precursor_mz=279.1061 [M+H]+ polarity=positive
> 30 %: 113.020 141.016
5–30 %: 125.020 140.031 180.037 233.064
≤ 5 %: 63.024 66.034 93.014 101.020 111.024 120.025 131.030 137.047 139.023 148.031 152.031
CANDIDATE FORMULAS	C13H12F2N4O (+3.3 ppm), C13H20F2S2 (+4.9 ppm), C9H19N4O2PS (+7.9 ppm), C12H22O3S2 (-8.0 ppm), C8H15FN6O2S (+9.7 ppm); 27 CHNOPSFCl formulas within 10 ppm
FORMULA	C13H12F2N4O
PRECURSOR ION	C13H13F2N4O+
FRAGMENTS	233.064 C11H7F2N4+, 141.016 C7H3F2O+, 113.020 C6H3F2+
RDBE	9
SMILES	O=C(Nc1n[nH]c(C2CCC2)n1)c1cc(F)ccc1F
NAME	N-(5-cyclobutyl-1H-1,2,4-triazol-3-yl)-2,5-difluorobenzamide
INSTRUMENT	Bruker timsTOF Pro 2
COLLISION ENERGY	60 eV
